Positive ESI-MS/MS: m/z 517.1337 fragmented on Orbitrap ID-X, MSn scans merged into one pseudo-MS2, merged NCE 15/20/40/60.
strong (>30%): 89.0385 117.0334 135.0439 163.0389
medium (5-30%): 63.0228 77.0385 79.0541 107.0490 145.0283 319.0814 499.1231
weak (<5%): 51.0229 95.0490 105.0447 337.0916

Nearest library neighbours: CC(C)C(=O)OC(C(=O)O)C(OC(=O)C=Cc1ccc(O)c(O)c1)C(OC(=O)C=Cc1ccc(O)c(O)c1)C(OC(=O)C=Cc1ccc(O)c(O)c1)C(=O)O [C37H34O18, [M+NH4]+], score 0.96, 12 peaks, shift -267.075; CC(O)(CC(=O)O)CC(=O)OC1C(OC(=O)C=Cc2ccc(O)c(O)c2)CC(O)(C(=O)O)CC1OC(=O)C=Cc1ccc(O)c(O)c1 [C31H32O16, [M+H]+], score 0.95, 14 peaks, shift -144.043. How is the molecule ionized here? [M+H]+. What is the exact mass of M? 516.1268. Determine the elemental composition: C25H24O12. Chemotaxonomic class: Organooxygen compounds / Alcohols and polyols. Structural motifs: carboxylic acid; ester; phenol; alcohol; benzene ring. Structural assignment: O=C(C=Cc1ccc(O)c(O)c1)OC1CC(O)(C(=O)O)CC(OC(=O)C=Cc2ccc(O)c(O)c2)C1O. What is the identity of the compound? Dicaffeoylquinic acid.
